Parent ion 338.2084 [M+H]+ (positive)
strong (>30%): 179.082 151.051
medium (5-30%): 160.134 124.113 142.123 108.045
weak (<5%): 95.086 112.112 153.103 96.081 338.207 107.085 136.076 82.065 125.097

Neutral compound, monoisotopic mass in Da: 337.2002. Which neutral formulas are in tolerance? C10H24F5N7 (-0.6 ppm), C15H32NO5P (-2.0 ppm), C17H27N3O4 (+2.9 ppm), C15H24FN7O (-4.5 ppm), C11H28N7O3P (+5.9 ppm); 25 CHNOPSFCl formulas within 10 ppm. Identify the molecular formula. C17H27N3O4. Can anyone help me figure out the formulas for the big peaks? 179.082 C9H11N2O2+; 160.134 C8H18NO2+; 151.051 C7H7N2O2+. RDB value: 6. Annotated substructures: alcohol; urea; pyridine; pyrrolidine. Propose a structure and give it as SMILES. C(C)Oc1ccc(NC(=O)N2CC(C)(CO)C(C)(CO)C2)nc1C. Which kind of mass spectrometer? Bruker timsTOF Pro 2. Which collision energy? 40 eV. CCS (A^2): 188.1.
